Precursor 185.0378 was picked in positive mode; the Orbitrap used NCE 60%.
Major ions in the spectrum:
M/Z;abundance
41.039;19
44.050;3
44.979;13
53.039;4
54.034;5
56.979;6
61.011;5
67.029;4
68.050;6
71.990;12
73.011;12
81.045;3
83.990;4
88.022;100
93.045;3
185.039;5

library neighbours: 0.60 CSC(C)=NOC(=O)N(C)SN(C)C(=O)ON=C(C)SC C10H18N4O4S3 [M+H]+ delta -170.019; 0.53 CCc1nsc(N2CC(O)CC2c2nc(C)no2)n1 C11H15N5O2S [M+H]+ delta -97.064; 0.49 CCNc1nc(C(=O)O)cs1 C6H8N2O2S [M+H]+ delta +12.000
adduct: [M+H]+
candidate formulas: C7H8N2O2S (-0.7 ppm), C6H10ClFO3 (+1.5 ppm), C5H2F2N6 (-2.0 ppm), C5H10FO4P (+2.4 ppm), C7H5F5 (-3.4 ppm)
formula: C7H8N2O2S
rdbe: 5
smiles: O=C(O)c1csc(NC2CC2)n1
